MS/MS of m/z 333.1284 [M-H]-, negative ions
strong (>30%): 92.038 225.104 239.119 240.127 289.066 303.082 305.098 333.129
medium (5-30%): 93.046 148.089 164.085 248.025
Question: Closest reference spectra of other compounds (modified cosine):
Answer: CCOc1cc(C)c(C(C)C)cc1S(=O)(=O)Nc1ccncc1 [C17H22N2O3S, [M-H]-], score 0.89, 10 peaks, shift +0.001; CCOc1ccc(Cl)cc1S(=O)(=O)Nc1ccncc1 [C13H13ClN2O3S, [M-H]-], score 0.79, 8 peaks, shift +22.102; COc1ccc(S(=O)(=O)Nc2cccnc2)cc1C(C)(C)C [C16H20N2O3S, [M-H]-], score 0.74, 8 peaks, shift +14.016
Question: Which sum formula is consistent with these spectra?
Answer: C17H22N2O3S
Question: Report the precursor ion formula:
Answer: C17H21N2O3S-
Question: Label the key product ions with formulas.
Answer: 305.098 C15H17N2O3S-; 303.082 C15H15N2O3S-; 289.066 C14H13N2O3S-; 248.025 C11H8N2O3S-; 148.089 C10H12O-; 93.046 C5H5N2-; 92.038 C5H4N2-
Question: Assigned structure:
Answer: CCOc1ccc(C(C)(C)C)cc1S(=O)(=O)Nc1ccncc1
Question: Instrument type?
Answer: Bruker timsTOF Pro 2
Question: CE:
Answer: 40 eV
Question: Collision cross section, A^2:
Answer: 180.4
